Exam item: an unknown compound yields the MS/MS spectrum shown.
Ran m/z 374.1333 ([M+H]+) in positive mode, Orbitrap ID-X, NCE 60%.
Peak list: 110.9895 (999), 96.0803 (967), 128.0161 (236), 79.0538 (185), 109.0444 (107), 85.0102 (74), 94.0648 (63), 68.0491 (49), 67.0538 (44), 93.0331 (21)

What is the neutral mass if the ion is [M+H]+? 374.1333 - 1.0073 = 373.1260 Da.
Elemental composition C19H20FN3O2S (0.0 ppm, RDBE 11), picked from 53 formulas within 5 ppm.
Here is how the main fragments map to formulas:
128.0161 C5H6NOS+, loss of C14H15FN2O
110.9895 C5H3OS+, loss of C14H18FN3O
109.0444 C7H6F+, loss of C12H15N3O2S; fluorobenzyl
96.0803 C6H10N+, loss of C13H11FN2O2S
94.0648 C6H8N+, loss of C13H13FN2O2S
85.0102 C4H5S+, loss of C15H16FN3O2
79.0538 C6H7+, loss of C13H14FN3O2S
68.0491 C4H6N+, loss of C15H15FN2O2S
67.0538 C5H7+, loss of C14H14FN3O2S
For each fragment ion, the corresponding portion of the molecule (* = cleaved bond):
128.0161 *NC(=O)c1cccs1
110.9895 *C(=O)c1cccs1
109.0444 *Cc1cccc(F)c1
96.0803 *C1CC2CC1N(*)C2
Identity: N-[(3-FLUOROPHENYL)METHYL]-6-(THIOPHENE-2-AMIDO)-2-AZABICYCLO[2.2.1]HEPTANE-2-CARBOXAMIDE, C19H20FN3O2S, structure C1C2CC(C1NC(=O)c1cccs1)N(C(=O)NCc1cccc(F)c1)C2.
